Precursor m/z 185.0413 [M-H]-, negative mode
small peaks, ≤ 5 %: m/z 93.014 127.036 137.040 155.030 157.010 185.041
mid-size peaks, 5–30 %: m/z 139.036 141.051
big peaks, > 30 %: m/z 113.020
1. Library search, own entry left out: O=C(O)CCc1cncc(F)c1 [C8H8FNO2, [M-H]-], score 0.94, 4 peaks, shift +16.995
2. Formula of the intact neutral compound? C9H8F2O2
3. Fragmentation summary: 141.051 C8H7F2-, 139.036 C8H5F2-, 113.020 C6H3F2-
4. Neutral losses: CO2 (carbon dioxide) to 141.051, CH2O2 (formic acid (or H2O + CO)) to 139.036
5. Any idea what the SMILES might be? c1(CCC(=O)O)ccc(F)c(F)c1
6. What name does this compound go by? 3,4-Difluorohydrocinnamic acid
7. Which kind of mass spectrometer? Orbitrap ID-X
8. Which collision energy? 30% (normalized)
